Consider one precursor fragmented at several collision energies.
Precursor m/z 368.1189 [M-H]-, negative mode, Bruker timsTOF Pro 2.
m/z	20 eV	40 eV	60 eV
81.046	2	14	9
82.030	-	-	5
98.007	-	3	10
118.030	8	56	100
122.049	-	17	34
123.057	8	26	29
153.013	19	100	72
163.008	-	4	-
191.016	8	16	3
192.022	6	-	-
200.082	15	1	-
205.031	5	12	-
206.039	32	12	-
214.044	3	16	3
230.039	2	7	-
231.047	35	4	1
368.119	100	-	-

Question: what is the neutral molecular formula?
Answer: C18H19N5O2S
Question: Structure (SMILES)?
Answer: C=CCn1c(SCc2nc(C)cc(O)n2)nnc1-c1ccccc1OC
